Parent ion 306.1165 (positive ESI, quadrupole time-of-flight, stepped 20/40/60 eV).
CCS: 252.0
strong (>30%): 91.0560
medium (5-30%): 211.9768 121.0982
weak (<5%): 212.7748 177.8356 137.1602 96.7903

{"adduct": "[M+H]+", "candidate_formulas": "C16H17ClFN3 (-0.9 ppm), C16H19NO3S (+2.2 ppm), C10H19ClF3N3O2 (-8.4 ppm); 37 CHNOPSFCl formulas within 10 ppm", "formula": "C16H19NO3S", "smiles": "CCOc1ccc(C(COC)NC(=O)c2ccsc2)cc1"}
